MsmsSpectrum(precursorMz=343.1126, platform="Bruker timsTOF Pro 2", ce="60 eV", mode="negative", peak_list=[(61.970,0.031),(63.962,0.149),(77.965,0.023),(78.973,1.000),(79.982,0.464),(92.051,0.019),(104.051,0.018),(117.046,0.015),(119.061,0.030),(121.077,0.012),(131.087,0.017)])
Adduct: [M-H]-
Possible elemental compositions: C12H19F3N2O6 (+1.0 ppm), C18H20N2O3S (+1.2 ppm), C15H16N6O4 (-10.0 ppm); 81 CHNOPSFCl formulas within 10 ppm
Top-ranked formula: C18H20N2O3S
Best-matching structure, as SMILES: Cc1cccc(C2CC2C(=O)Nc2ccc(CS(N)(=O)=O)cc2)c1
